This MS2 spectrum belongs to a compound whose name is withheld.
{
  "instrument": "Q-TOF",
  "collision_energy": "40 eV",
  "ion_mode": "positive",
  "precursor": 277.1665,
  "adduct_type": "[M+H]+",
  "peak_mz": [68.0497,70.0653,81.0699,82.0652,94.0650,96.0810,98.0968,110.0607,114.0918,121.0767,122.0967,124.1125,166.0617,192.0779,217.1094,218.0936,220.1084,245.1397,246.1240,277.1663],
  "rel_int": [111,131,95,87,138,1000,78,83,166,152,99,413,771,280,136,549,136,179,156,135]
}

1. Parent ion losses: CH5N (methylamine) to 246.1240; CH4O (methanol) to 245.1397
2. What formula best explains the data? C14H20N4O2
3. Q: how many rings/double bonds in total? 7
4. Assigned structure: COC(=O)c1cnc(N2CCC3CCN(C)CC32)nc1
